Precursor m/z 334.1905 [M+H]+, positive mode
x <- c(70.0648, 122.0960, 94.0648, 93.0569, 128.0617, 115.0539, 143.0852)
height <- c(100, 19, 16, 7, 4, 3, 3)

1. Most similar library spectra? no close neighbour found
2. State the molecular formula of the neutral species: C21H23N3O
3. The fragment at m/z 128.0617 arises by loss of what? C11H16N3O
4. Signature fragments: 70.0648 = pyrrolinium (proline/pyrrolidine immonium)
5. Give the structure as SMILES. CCc1ccc(NC(=O)N2CCCC2C(C#N)c2ccccc2)cc1
6. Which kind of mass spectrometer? Orbitrap ID-X
7. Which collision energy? 60% (normalized)
